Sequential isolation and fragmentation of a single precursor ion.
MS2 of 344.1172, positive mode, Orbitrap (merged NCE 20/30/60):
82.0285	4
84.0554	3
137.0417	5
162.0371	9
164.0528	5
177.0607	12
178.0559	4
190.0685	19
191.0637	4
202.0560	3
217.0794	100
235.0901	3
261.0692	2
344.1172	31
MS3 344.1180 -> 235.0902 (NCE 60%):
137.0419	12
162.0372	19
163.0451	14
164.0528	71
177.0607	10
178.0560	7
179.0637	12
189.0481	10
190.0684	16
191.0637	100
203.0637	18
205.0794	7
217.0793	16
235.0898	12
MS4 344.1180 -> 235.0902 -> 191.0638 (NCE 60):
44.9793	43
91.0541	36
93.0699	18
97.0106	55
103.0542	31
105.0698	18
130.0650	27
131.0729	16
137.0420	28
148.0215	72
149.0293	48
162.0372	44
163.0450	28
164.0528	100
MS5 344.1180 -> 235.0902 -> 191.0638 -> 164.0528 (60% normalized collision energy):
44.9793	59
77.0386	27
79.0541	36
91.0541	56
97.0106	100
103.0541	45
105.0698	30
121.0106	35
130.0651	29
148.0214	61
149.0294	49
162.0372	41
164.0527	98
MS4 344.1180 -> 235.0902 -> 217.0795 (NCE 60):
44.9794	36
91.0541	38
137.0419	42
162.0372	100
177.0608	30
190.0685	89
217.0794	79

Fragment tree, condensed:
C16H18N5O2S+ -(C4H3N3O)-> C12H15N2OS+ -(C2H4O)-> C10H11N2S+ -(CHN)-> C9H10NS+
C16H18N5O2S+ -(C4H3N3O)-> C12H15N2OS+ -(H2O)-> C12H13N2S+
By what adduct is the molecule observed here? [M+H]+. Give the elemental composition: C16H17N5O2S. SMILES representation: c1cc(C)c2nc(N3CC(OC(=O)c4cn(C)nn4)C3)sc2c1C.
